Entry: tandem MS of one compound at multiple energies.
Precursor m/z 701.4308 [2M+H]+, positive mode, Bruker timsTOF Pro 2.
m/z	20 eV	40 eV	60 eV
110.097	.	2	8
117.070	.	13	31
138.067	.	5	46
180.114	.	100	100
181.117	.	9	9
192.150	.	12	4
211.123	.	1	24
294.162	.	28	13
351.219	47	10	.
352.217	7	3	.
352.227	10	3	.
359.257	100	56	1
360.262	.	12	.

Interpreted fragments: 351.219 C21H27N4O+, 294.162 C18H20N3O+, 211.123 C14H15N2+, 192.150 C11H18N3+, 180.114 C9H14N3O+, 138.067 C6H8N3O+, 117.070 C9H9+
State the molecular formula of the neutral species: C21H26N4O
SMILES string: c1cccc(C=CCNC2CCC(=O)N(C3CC3)C2c2nccn2C)c1
